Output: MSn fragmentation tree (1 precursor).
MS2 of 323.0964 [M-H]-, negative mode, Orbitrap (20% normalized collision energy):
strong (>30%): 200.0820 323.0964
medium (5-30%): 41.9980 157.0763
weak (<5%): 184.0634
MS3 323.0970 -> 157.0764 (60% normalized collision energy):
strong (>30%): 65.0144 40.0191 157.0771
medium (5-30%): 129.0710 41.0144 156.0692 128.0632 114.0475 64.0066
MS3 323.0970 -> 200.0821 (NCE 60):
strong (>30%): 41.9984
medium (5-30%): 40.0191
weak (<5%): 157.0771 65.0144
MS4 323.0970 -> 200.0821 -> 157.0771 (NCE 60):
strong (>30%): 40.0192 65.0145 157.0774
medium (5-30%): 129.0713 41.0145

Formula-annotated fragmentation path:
C17H15N4OS- -(C7H6N2OS)-> C10H9N2-
C17H15N4OS- -(C6H5NS)-> C11H10N3O- -(CHNO)-> C10H9N2-
Formula: C17H16N4OS
Smiles: Cc1ccc(-c2cc(C(=O)NN=Cc3sccc3C)[nH]n2)cc1
